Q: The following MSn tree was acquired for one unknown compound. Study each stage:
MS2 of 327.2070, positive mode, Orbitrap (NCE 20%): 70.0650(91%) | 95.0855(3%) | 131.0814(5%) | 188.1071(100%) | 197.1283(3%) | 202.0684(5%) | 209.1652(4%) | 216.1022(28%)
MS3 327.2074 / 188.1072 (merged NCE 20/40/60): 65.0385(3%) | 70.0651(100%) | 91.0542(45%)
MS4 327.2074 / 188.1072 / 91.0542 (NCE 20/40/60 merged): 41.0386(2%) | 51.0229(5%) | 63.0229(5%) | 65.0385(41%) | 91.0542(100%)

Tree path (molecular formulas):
C20H27N2O2+, minus C8H13NO gives C12H14NO+, minus C5H7NO gives C7H7+
adduct: [M+H]+
formula: C20H26N2O2
smiles: O=C(NCC1(C2CC2)CC1)C1CCCN1C(=O)Cc1ccccc1
